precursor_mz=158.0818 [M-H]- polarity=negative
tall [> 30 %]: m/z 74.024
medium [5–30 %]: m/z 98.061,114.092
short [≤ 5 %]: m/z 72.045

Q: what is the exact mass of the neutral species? 159.0895. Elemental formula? C7H13NO3. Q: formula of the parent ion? C7H12NO3-. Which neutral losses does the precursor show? CO2 (carbon dioxide) to 114.092; C2H4O2 (acetic acid) to 98.061. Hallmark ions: 74.024 = glycinate. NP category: Amino acids and Peptides > Small peptides > Dipeptides. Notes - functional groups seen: carboxylic acid; amide. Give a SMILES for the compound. CC(C)CC(=O)NCC(=O)O. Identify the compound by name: N-Isovaleroylglycine. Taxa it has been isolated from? Homo sapiens. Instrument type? Orbitrap ID-X. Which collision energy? NCE 30.
